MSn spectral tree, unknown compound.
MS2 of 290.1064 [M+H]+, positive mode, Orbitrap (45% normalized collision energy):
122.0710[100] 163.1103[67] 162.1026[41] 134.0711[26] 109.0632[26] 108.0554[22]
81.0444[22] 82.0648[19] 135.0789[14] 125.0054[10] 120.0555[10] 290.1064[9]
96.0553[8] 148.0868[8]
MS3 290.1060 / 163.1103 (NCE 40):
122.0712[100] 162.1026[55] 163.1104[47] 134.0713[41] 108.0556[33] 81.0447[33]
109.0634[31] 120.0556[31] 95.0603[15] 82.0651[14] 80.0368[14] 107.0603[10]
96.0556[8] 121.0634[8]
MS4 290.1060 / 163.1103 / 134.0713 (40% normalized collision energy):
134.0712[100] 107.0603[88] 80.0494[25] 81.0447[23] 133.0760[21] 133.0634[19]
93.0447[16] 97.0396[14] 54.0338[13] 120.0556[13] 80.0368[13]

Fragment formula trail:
C15H17ClN3O+, minus C6H4ClO gives C9H13N3+, minus C2H5 gives C7H8N3+
Elemental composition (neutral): C15H16ClN3O. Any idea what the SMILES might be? Clc1ccccc1OC1CCN(c2cnccn2)CC1.
